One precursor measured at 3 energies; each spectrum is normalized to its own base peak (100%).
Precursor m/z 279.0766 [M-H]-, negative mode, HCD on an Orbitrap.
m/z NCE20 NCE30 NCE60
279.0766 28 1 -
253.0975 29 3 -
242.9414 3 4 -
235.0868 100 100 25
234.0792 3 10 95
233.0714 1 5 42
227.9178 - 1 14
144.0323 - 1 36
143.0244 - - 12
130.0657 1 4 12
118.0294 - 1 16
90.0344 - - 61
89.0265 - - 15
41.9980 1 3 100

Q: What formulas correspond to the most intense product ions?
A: 235.0868 C15H11N2O-; 234.0792 C15H10N2O-; 233.0714 C15H9N2O-; 144.0323 C8H4N2O-; 143.0244 C8H3N2O-
Q: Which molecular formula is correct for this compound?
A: C16H12N2O3
Q: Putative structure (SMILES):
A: Cc1ccc(-c2noc(-c3ccc(C(=O)O)cc3)n2)cc1
